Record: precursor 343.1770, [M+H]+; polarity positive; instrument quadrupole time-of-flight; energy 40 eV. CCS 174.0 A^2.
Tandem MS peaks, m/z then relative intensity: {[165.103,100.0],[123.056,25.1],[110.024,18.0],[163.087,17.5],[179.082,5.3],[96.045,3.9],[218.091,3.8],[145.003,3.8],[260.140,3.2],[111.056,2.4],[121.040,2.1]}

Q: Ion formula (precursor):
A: C18H23N4O3+
Q: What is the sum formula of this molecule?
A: C18H22N4O3
Q: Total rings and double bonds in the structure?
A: 10
Q: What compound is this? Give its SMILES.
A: Cc1cc(C(=O)N2CCC(Oc3cccnc3N3CCCC3)C2)no1
